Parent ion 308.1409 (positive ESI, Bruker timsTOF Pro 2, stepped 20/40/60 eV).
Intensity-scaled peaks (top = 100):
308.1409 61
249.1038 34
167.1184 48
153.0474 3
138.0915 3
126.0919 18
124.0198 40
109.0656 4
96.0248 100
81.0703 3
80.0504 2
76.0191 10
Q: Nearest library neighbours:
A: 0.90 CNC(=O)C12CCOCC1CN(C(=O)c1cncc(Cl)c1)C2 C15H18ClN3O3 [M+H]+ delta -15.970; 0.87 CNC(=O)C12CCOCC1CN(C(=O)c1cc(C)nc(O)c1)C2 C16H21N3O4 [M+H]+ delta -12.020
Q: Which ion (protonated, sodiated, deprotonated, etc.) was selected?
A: [M+H]+
Q: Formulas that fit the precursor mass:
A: C8H18FN9OS (-0.9 ppm), C15H18FN3O3 (+1.3 ppm), C13H20F3N3S (+2.0 ppm); 31 CHNOPSFCl formulas within 10 ppm
Q: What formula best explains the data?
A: C15H18FN3O3
Q: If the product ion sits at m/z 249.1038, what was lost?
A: C2H5NO
Q: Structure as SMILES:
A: CNC(=O)C12CCOCC1CN(C(=O)c1ccc(F)cn1)C2
Q: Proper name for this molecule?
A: (3aR,7aR)-2-(5-fluoropyridine-2-carbonyl)-N-methyl-octahydropyrano[3,4-c]pyrrole-7a-carboxamide
